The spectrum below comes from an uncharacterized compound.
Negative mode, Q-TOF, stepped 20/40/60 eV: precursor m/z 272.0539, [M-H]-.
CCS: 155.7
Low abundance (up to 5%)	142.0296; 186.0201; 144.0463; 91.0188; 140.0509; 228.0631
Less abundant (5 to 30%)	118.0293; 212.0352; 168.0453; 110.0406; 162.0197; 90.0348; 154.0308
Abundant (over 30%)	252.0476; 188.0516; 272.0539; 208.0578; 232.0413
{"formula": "C12H10F3NO3", "groups": "carboxylic acid, amide, benzene ring, aryl fluoride", "smiles": "O=C(O)c1ccc(NC(=O)C2CC(F)(F)C2)c(F)c1", "name": "4-(3,3-difluorocyclobutaneamido)-3-fluorobenzoic acid"}
